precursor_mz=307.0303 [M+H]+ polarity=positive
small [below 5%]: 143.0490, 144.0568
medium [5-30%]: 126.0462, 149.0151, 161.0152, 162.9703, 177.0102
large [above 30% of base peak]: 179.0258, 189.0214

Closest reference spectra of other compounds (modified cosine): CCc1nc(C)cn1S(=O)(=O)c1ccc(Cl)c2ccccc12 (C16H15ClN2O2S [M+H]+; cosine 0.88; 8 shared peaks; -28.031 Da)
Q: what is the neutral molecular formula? C14H11ClN2O2S
Proposed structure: Cc1ccn(S(=O)(=O)c2ccc(Cl)c3ccccc23)n1
Any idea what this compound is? 1-[(4-chloronaphthalen-1-yl)sulfonyl]-3-methyl-1H-pyrazole
Instrument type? Orbitrap ID-X
CE: NCE 60
